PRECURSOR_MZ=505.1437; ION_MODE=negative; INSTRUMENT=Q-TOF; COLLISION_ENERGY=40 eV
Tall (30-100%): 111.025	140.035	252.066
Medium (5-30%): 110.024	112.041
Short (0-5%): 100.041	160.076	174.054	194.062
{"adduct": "[2M-H]-", "formula": "C12H12FNO4", "fragments": "160.076 C10H10NO-, 140.035 C6H6NO3-, 111.025 C6H4FO-, 110.024 C5H4NO2-, 100.041 C4H6NO2-", "smiles": "O=C(COc1ccccc1F)NC1(C(=O)O)CC1", "name": "1-[2-(2-fluorophenoxy)acetamido]cyclopropane-1-carboxylic acid"}
